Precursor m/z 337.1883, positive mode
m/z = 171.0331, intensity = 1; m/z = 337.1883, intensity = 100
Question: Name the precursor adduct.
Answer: [M+H]+
Question: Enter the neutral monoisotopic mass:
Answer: 336.1811
Question: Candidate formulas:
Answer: C17H20N8 (-0.2 ppm), C9H21F5N8 (+0.3 ppm), C19H23F3N2 (-0.9 ppm); 12 CHNOPSFCl formulas within 5 ppm
Question: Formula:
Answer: C17H20N8
Question: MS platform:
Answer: Orbitrap ID-X
Question: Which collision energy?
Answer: NCE 20%
